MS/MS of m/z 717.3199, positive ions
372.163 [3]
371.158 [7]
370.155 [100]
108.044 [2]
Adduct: [2M+Na]+
Formula: C18H22FN3O3
Precursor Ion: C36H44F2N6NaO6+
Groups: amide; alcohol; benzene ring; pyrrolidine; pyrazole; aryl fluoride
Smiles: Cc1nn(C)c(C)c1OCC(=O)N1CC(O)CC1c1cccc(F)c1
Instrument: Bruker timsTOF Pro 2
Collision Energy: 40 eV
Ccs: 264.9
